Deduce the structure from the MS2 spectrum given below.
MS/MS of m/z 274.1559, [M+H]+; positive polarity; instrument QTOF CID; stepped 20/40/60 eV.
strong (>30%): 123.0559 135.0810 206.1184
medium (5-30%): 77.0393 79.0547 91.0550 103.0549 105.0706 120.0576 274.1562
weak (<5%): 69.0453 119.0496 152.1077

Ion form [M+H]+; neutral M computed as 274.1559 - 1.0073 = 273.1486.
10 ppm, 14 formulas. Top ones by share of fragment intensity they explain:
C12H20FN3O3 -0.9 ppm, 77%
C15H19N3O2 +3.3 ppm, 100%
C10H20ClN7 +6.4 ppm, 94%
C8H16FN9O +8.9 ppm, 83%
C12H23N3O2S -9.1 ppm, 77%
The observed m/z 152.1077 matches C9H14NO+, which is contained in C15H19N3O2 and absent from C10H20ClN7.
Highest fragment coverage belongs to C15H19N3O2, which deviates by +3.3 ppm and has RDBE 8.
Main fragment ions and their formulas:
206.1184 C12H16NO2+, loss of C3H4N2
135.0810 C9H11O+, loss of C6H9N3O
123.0559 C6H7N2O+, loss of C9H13NO
120.0576 C6H6N3+, loss of C9H14O2
105.0706 C8H9+, loss of C7H11N3O2
103.0549 C8H7+, loss of C7H13N3O2
91.0550 C7H7+, loss of C8H13N3O2; benzyl/tropylium
79.0547 C6H7+, loss of C9H13N3O2
77.0393 C6H5+, loss of C9H15N3O2; phenyl
Substructure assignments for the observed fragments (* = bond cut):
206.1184 *CCC(=O)NCCc1ccc(OC)cc1
135.0810 *CCc1ccc(OC)cc1
123.0559 *C(=O)CCn1cccn1
105.0706 *CCc1ccc(*)cc1
The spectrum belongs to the C15H19N3O2 compound COc1ccc(CCNC(=O)CCn2cccn2)cc1.
